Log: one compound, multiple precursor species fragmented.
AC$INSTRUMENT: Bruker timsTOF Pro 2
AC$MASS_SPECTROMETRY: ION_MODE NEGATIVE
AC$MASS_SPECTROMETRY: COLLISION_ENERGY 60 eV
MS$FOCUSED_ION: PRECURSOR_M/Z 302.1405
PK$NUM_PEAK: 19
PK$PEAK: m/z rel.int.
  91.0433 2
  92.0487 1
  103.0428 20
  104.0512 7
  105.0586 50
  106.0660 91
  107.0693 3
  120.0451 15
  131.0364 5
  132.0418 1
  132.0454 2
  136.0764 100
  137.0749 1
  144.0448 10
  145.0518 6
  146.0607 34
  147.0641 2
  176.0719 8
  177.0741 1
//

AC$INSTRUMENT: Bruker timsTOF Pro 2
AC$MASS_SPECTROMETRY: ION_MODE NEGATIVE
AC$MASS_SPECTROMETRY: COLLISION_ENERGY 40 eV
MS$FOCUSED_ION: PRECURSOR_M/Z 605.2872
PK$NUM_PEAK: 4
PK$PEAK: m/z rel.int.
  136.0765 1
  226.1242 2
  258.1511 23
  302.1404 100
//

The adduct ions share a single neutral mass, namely 303.1478 from 302.1405 as [M-H]-; 303.1472 from 605.2872 as [2M-H]-.
FORMULA	C17H21NO4
FRAGMENTS	from the [2M-H]- precursor, 302.1404 C17H20NO4-; 258.1511 C16H20NO2-
SMILES	COCc1cc(NC(=O)CC2=CCCCC2)cc(C(=O)O)c1
